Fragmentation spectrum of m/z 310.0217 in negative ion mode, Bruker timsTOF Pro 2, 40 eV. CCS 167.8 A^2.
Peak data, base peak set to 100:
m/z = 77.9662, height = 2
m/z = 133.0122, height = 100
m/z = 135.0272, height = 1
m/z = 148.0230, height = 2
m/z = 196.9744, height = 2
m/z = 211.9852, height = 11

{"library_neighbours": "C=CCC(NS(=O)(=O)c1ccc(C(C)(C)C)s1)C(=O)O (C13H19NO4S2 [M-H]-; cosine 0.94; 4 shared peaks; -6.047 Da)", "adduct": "[M-H]-", "neutral_mass": "311.0286", "candidate_formulas": "C13H13NO4S2 (+1.2 ppm), C7H11Cl2N7O3 (-3.4 ppm), C6H16ClFN3O4PS (+5.8 ppm); 68 CHNOPSFCl formulas within 10 ppm", "formula": "C13H13NO4S2", "groups": "carboxylic acid, sulfonamide, benzene ring, thiophene", "smiles": "O=C(O)C1CC(NS(=O)(=O)c2csc3ccccc23)C1"}
